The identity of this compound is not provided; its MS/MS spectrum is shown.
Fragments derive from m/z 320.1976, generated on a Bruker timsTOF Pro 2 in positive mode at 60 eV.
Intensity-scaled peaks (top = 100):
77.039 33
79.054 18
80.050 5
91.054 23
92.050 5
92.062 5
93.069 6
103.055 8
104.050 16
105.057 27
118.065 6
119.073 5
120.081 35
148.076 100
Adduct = [M+H]+
Formula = C17H25N3O3
Smiles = COCCN1CCCN(C(=O)c2ccc(N(C)C)cc2)CC1=O
